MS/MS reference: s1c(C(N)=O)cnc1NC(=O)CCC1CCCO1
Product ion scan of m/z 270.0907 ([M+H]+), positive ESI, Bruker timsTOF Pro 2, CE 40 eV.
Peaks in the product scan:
strong (>30%): 81.070 [C6H9+] 85.029 [C4H5O2+] 101.017 [C3H5N2S+] 127.075 [C7H11O2+] 144.023 [C4H6N3OS+]
medium (5-30%): 77.039 [C6H5+] 79.054 [C6H7+] 81.034 [C5H5O+] 83.049 [C5H7O+] 109.065 [C7H9O+] 126.997 [C4H3N2OS+] 170.003 [C5H4N3O2S+]
CCS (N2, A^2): 158.6
